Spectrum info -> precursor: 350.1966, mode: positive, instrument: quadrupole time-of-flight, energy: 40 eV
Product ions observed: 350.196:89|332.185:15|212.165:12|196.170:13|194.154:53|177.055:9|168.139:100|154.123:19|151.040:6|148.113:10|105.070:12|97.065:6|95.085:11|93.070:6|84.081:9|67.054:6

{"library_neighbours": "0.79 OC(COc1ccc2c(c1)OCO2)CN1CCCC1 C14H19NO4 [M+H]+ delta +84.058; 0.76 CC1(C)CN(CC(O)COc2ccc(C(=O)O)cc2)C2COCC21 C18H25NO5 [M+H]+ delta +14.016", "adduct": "[M+H]+", "formula": "C19H27NO5", "fragments": "332.185 C19H26NO4+, 212.165 C12H22NO2+, 196.170 C12H22NO+, 194.154 C12H20NO+, 168.139 C10H18NO+, 154.123 C9H16NO+, 105.070 C8H9+, 95.085 C7H11+", "name": "4-(2-hydroxy-3-{3-methyl-8-oxa-2-azaspiro[4.5]decan-2-yl}propoxy)benzoic acid", "smiles": "CC1CC2(CCOCC2)CN1CC(O)COc1ccc(C(=O)O)cc1"}
